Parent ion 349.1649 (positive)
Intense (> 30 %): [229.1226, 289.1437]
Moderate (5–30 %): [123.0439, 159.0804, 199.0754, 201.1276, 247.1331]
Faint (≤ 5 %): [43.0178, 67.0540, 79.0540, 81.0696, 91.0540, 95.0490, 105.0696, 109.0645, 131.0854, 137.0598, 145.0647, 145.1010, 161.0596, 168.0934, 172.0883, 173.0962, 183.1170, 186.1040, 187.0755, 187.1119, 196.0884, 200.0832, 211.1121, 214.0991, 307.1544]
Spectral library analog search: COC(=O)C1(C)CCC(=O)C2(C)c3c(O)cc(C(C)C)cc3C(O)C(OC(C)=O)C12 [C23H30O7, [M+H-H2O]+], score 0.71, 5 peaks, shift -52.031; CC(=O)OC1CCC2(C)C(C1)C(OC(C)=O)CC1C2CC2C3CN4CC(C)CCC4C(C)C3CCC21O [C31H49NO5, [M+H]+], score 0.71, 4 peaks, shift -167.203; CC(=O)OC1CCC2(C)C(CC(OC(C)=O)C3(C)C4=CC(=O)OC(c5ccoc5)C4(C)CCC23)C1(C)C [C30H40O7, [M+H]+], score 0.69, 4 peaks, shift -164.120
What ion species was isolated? [M+H]+
Which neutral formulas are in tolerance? C19H24O6 (+1.0 ppm), C15H28F4S2 (+2.2 ppm), C14H25ClN4O4 (+3.4 ppm), C16H16N10 (+4.8 ppm); 34 CHNOPSFCl formulas within 5 ppm
What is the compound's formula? C19H24O6
Q: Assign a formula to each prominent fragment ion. 289.1437 C17H21O4+; 247.1331 C15H19O3+; 229.1226 C15H17O2+; 159.0804 C11H11O+; 123.0439 C7H7O2+
What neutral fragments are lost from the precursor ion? C2H4O2 (acetic acid) to 289.1437
Groups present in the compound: ester, ketone, furan
Structure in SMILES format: CC(=O)OC1CCC(C)C2(C)C(OC(C)=O)c3c(C)coc3C(=O)C12
Which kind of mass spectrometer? Orbitrap ID-X
CE: merged NCE 15/20/60
